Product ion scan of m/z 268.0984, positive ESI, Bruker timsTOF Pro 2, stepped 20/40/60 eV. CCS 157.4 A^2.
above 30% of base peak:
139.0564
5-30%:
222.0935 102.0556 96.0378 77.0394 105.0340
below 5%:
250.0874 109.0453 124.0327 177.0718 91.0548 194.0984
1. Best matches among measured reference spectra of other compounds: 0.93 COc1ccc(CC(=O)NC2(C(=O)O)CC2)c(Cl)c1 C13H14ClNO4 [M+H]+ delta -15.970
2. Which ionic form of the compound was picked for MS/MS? [M+H]+
3. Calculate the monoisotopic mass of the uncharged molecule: 267.0907
4. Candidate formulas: C13H14FNO4 (+1.6 ppm), C13H17NO3S (-6.7 ppm), C8H17N3O5S (+8.4 ppm), C10H14N5O2P (+9.8 ppm); 20 CHNOPSFCl formulas within 10 ppm
5. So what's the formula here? C13H14FNO4
6. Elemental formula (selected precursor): C13H15FNO4+
7. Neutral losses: CH2O2 (formic acid (or H2O + CO)) to 222.0935
8. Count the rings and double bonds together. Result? 7
9. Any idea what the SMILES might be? COc1ccc(CC(=O)NC2(C(=O)O)CC2)cc1F
10. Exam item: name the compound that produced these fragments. 1-[2-(3-fluoro-4-methoxyphenyl)acetamido]cyclopropane-1-carboxylic acid
